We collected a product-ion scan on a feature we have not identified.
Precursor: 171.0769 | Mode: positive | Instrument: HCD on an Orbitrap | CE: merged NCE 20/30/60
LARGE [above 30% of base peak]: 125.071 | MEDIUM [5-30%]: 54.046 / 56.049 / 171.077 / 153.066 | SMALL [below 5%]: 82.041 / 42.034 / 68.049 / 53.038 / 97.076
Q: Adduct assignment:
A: [M+H]+
Q: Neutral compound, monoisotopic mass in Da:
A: 170.0691
Q: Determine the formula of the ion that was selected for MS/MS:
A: C7H11N2O3+
Q: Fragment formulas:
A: 153.066 C7H9N2O2+, 125.071 C6H9N2O+, 82.041 C5H6O+, 56.049 C3H6N+, 54.046 C4H6+
Q: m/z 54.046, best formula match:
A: C4H6+
Q: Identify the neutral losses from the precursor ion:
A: H2O (water) to 153.066, CH2O2 (formic acid (or H2O + CO)) to 125.071
Q: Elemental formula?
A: C7H10N2O3
Q: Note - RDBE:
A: 4
Q: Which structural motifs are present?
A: carboxylic acid; lactam
Q: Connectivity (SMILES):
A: CC1=NN(C)C(=O)C1CC(=O)O
Q: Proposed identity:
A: 2-(1,3-dimethyl-5-oxo-4,5-dihydro-1H-pyrazol-4-yl)acetic acid
